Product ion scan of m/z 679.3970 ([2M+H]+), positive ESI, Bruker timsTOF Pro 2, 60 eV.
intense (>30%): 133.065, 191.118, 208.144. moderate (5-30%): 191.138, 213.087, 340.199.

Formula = C20H25N3O2
Groups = alcohol, urea, benzene ring, pyridine
Smiles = CC(C)C(CNC(=O)NC1c2ccccc2CC1O)c1cccnc1
